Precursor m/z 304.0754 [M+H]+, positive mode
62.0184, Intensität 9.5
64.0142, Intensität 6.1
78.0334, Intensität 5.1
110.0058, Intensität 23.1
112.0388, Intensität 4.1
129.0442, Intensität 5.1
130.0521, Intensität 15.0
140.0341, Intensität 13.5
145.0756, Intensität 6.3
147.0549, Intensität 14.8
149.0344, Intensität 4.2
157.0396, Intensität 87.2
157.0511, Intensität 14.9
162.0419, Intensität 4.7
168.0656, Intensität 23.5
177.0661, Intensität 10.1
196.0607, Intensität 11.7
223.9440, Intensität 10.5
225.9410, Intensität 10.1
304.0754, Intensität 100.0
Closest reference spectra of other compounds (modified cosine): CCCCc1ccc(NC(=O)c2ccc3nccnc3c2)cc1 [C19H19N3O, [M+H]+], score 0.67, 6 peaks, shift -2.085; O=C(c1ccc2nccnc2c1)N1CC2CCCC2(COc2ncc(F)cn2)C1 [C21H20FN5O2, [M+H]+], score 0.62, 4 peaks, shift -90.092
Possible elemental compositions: C14H13N3O3S (+1.2 ppm), C8H19Cl2N5OS (-2.0 ppm), C11H17ClF3NOS (+3.2 ppm), C10H17F3NO2PS (+3.8 ppm); 29 CHNOPSFCl formulas within 5 ppm
Which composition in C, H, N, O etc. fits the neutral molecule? C14H13N3O3S
Assign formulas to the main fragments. 157.0396 C9H5N2O+, 130.0521 C8H6N2+, 62.0184 C2H6S+
Assigned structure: O=C(c1ccc2nccnc2c1)N1CC2CC1CS2(=O)=O
Instrument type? Orbitrap ID-X
Energy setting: NCE 20/30/60 merged
